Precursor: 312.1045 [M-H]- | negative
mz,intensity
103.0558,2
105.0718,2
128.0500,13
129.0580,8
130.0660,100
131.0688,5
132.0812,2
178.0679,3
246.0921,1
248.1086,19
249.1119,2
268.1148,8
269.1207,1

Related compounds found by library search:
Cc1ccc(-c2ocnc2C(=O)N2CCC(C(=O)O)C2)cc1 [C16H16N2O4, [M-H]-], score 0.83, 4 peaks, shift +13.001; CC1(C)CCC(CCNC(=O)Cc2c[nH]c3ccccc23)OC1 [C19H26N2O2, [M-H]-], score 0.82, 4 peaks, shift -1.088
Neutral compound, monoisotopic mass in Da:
313.1114
Which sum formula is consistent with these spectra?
C18H16FNO3
Give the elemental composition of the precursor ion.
C18H15FNO3-
Characteristic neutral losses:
CO2 (carbon dioxide) to 268.1148
Enter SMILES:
O=C(O)c1ccc2c(c1)CCN(C(=O)c1ccc(CF)cc1)C2
Instrument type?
Bruker timsTOF Pro 2
Energy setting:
40 eV
Collision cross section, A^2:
187.2
